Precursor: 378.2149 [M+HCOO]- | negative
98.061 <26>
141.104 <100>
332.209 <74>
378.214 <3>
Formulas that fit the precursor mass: C17H27N5O2 (+0.7 ppm), C12H28ClN9 (+3.2 ppm), C16H32ClN3O2 (-4.8 ppm), C14H31N5O2S (-9.5 ppm); 11 CHNOPSFCl formulas within 10 ppm
Give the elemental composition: C17H27N5O2
Give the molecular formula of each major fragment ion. 332.209 C17H26N5O2-; 141.104 C7H13N2O-; 98.061 C5H8NO-
Connectivity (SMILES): Cn1ncc(C2CCC2)c1CNC(=O)N1CCC(C)(C(=O)NC)C1
Instrument: Bruker timsTOF Pro 2
Collision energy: 20/40/60 eV combined
CCS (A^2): 194.0
